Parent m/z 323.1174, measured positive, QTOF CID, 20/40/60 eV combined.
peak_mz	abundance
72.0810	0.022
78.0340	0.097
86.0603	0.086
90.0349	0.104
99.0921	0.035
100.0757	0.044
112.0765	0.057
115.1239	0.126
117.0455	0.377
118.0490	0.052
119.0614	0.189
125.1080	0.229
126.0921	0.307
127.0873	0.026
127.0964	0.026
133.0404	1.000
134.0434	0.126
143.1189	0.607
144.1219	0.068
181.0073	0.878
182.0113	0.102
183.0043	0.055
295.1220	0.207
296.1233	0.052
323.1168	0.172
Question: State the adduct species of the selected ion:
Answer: [M+H]+
Question: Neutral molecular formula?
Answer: C14H18N4O3S
Question: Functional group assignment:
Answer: lactam, sulfonamide, pyridine, piperazine
Question: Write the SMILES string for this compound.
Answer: CN1CCN(S(=O)(=O)c2c[nH]c3ncccc23)C(C)(C)C1=O
